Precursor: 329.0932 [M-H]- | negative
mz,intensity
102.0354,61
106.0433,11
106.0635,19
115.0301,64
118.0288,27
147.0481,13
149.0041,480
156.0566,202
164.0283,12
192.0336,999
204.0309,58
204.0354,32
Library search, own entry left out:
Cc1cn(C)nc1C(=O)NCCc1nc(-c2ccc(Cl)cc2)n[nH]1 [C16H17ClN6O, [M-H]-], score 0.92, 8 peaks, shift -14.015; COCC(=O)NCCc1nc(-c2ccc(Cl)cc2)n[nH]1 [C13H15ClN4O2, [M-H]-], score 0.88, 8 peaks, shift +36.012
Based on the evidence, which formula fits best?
C15H15ClN6O
Interpreted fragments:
204.0354 C10H7ClN3-, 192.0336 C9H7ClN3-, 156.0566 C9H6N3-
What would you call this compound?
N-{2-[3-(4-chlorophenyl)-1H-1,2,4-triazol-5-yl]ethyl}-1-methyl-1H-pyrazole-5-carboxamide
Any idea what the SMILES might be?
Cn1nccc1C(=O)NCCc1nc(-c2ccc(Cl)cc2)n[nH]1
Which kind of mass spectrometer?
Bruker timsTOF Pro 2
Which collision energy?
60 eV
Collision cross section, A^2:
181.4
